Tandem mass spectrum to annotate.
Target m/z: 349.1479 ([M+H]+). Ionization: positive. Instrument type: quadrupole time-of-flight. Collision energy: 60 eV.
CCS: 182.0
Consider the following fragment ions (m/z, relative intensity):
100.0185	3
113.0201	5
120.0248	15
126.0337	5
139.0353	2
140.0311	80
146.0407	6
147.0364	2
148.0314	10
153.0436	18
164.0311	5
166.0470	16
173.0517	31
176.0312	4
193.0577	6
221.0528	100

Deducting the [M+H]+ adduct from the precursor gives 349.1479 - 1.0073 = 348.1406 Da.
We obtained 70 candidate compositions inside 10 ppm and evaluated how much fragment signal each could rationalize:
C12H16N10O3 -0.2 ppm, 95%
C12H24N6O2S2 +1.2 ppm, 94%
C17H18F2N4O2 +2.4 ppm, 100%
C14H25ClN4O2S +5.6 ppm, 94%
Of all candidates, C17H18F2N4O2 explains the product ions best (+2.4 ppm, RDBE 10).
Reading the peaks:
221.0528 C11H7F2N2O+, loss of C6H12N2O
193.0577 C10H7F2N2+, loss of C7H12N2O2
176.0312 C10H4F2N+, loss of C7H15N3O2
164.0311 C9H4F2N+, loss of C8H15N3O2
153.0436 C10H5N2+, loss of C7H14F2N2O2
113.0201 C6H3F2+, loss of C11H16N4O2
Substructures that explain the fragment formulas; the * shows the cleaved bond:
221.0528 *C(=O)c1nn(-c2c(F)cccc2F)cc1C
193.0577 *c1nn(-c2c(F)cccc2F)cc1C
113.0201 *c1c(F)cccc1F
Solution: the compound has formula C17H18F2N4O2 and SMILES Cc1cn(-c2c(F)cccc2F)nc1C(=O)NC1CCC(C(N)=O)C1.
